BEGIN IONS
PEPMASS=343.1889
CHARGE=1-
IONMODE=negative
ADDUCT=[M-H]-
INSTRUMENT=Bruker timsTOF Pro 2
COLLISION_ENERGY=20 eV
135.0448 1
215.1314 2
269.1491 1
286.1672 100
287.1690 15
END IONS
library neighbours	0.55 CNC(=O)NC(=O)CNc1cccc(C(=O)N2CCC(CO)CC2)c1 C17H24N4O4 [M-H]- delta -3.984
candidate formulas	C17H24N6O2 (+0.3 ppm), C12H25ClN10 (+2.8 ppm), C16H28F4O3 (-3.7 ppm), C16H28N2O6 (+4.2 ppm); 36 CHNOPSFCl formulas within 10 ppm
formula	C17H24N6O2
fragments	286.1672 C15H20N5O-
smiles	CNC(=O)NC(=O)C(C)N1CCCN(c2nc3ccccc3[nH]2)CC1
